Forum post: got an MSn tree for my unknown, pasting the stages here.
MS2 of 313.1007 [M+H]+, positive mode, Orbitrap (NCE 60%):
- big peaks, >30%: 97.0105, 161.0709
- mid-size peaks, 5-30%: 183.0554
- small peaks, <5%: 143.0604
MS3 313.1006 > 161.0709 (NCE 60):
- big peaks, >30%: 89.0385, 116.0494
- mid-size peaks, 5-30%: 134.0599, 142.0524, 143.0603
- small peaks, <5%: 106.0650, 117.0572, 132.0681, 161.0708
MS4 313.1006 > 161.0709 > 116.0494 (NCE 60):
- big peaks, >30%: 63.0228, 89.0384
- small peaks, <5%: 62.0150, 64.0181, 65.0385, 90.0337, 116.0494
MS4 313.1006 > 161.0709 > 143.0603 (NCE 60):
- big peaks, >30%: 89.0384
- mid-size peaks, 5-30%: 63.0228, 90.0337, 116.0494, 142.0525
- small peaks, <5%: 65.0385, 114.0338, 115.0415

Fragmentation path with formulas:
C17H17N2O2S+ -(C8H8OS)-> C9H9N2O+ -(CH3NO)-> C8H6N+
C17H17N2O2S+ -(C8H8OS)-> C9H9N2O+ -(H2O)-> C9H7N2+
{"formula": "C17H16N2O2S", "smiles": "CCOc1ccc2cccc(NC(=O)Cc3cccs3)c2n1"}
